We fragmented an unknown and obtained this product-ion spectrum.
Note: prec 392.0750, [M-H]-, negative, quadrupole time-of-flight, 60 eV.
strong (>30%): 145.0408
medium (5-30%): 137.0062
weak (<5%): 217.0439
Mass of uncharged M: 393.0817. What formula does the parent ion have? C17H18N3O4S2-. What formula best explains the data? C17H19N3O4S2. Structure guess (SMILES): CN(C(=O)Cc1csc(NC(=O)c2ccccc2)n1)C1CCS(=O)(=O)C1.
